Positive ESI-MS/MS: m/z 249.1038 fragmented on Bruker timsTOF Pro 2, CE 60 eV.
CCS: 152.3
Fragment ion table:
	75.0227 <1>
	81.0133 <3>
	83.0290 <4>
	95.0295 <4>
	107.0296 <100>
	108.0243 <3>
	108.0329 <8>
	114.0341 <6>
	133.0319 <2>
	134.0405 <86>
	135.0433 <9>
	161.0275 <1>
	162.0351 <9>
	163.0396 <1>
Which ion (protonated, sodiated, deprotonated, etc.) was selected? [M+H]+
Molecular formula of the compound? C13H13FN2O2
2D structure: Cc1oc(-c2ccccc2F)nc1C(=O)N(C)C
